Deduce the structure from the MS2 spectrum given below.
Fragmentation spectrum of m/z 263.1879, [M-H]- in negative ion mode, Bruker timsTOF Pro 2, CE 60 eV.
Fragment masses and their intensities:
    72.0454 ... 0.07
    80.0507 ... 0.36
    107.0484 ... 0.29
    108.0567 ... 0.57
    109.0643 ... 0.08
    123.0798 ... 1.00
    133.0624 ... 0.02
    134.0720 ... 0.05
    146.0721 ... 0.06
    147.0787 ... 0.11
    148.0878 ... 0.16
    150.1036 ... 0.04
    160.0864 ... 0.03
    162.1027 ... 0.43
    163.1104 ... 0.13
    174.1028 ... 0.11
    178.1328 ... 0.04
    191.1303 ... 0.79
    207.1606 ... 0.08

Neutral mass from [M-H]-: 263.1879 + 1.0073 = 264.1952 Da.
Exam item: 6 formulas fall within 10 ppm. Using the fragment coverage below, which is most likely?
C14H24N4O +0.6 ppm, 99%
C12H29N2O2P -5.6 ppm, 38%
C13H28O5 +5.7 ppm, 20%
C13H29ClN2O -6.3 ppm, 33%
C7H21FN10 +6.5 ppm, 86%
Scoring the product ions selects C14H24N4O (mass error +0.6 ppm, RDBE 5).
Assigned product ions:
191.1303 C10H15N4-, loss of C4H8O
174.1028 C10H12N3-, loss of C4H11NO
162.1027 C9H12N3-, loss of C5H11NO
148.0878 C8H10N3-, loss of C6H13NO
123.0798 C8H11O-, loss of C6H12N4
109.0643 C7H9O-, loss of C7H14N4
108.0567 C5H6N3-, loss of C9H17NO
107.0484 C7H7O-, loss of C7H16N4
80.0507 C5H6N-, loss of C9H17N3O
Structural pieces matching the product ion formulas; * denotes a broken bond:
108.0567 *c1n[nH]c(C(C)C)n1
80.0507 *C1CCN(*)CC1
Match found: C14H24N4O / CCC(=O)N1CCC(Cc2n[nH]c(C(C)C)n2)CC1
